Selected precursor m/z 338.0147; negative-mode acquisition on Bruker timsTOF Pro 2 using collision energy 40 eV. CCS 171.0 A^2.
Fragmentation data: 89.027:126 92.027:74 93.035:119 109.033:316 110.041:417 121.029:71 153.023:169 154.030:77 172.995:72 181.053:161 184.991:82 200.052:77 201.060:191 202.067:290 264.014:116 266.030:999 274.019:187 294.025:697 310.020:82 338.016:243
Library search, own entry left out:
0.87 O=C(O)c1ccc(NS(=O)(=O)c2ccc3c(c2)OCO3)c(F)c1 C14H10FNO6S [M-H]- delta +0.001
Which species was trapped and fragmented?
[M-H]-
Neutral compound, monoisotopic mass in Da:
339.0213
Formula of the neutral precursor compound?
C14H10FNO6S
Which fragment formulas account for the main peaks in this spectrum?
310.020 C13H9FNO5S-, 294.025 C13H9FNO4S-, 266.030 C12H9FNO3S-, 264.014 C12H7FNO3S-, 184.991 C7H5O4S-, 110.041 C6H5FN-, 93.035 C6H5O-, 89.027 C6H3N-
Resolved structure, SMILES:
O=C(O)c1ccc(NS(=O)(=O)c2ccc3c(c2)OCO3)cc1F
Chemical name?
4-(1,3-dioxaindane-5-sulfonamido)-2-fluorobenzoic acid
